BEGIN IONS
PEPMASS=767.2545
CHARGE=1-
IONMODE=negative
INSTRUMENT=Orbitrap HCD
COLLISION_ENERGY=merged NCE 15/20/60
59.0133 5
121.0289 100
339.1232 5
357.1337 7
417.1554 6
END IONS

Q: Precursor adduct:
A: [M+HCOO]-
Q: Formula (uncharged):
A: C38H42O14
Q: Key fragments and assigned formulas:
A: 121.0289 C7H5O2-; 59.0133 C2H3O2-
Q: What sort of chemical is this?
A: Organic acids and derivatives / Carboxylic acids and derivatives
Q: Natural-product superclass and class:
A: Terpenoids > Diterpenoids
Q: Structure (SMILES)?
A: C=C1C(OC(=O)c2ccccc2)C(O)C(=O)C(C)(C)C2OC2C(C)C(=O)C2(OC(C)=O)C(C1OC(=O)c1ccccc1)C(OC(C)=O)C(C)(O)C2O
Q: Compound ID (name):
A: Kansuinine B
